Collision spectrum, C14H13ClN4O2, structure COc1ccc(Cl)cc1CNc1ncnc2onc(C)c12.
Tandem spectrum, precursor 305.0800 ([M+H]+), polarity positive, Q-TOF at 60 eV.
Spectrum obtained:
MAJOR (>30%) | 89.0398 [C7H5+],125.0162 [C7H6Cl+]
MODERATE (5-30%) | 91.0555 [C7H7+],99.0003 [C5H4Cl+]
